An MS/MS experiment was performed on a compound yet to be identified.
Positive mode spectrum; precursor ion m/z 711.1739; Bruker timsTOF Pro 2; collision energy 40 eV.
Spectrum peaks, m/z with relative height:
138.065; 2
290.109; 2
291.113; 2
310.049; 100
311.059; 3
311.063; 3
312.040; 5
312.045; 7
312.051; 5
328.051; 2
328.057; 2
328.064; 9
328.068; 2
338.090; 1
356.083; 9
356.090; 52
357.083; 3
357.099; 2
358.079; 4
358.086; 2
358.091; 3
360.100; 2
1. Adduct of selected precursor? [2M+H]+
2. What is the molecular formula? C14H17N3O6S
3. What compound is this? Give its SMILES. CCOC(=O)c1cc(NS(=O)(=O)c2ccc(OC)c(OC)c2)[nH]n1
